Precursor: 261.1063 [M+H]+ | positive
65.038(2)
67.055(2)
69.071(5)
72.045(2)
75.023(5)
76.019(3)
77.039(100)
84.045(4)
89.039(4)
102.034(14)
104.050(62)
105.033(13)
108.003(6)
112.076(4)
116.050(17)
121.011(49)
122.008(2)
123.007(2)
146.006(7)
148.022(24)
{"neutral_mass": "260.0983", "formula": "C14H16N2OS", "diagnostic_ions": "77.039 = phenyl", "smiles": "c1(SCC(=O)NCC2CCC2)ccccc1C#N", "name": "2-[(2-cyanophenyl)sulfanyl]-N-(cyclobutylmethyl)acetamide", "instrument": "Bruker timsTOF Pro 2", "collision_energy": "60 eV", "ccs": "159.8"}
